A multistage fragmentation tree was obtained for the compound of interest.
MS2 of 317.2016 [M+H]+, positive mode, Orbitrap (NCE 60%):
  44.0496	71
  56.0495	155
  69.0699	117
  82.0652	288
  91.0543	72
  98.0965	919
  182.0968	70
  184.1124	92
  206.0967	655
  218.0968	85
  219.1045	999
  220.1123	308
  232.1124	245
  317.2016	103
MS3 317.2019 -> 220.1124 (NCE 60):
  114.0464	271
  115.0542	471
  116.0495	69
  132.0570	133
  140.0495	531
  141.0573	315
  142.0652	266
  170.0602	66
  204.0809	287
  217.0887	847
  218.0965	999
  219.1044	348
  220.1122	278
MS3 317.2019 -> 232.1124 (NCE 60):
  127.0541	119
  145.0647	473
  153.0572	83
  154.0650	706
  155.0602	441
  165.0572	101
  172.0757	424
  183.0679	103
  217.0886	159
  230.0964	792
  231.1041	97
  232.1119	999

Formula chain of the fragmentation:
C22H25N2+ -(C6H11N)-> C16H14N+
C22H25N2+ -(C5H11N)-> C17H14N+
What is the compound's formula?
C22H24N2
2D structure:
c1ccc(-c2cc(CCC3CCNCC3)c3ccccc3n2)cc1
Best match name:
Pipequaline
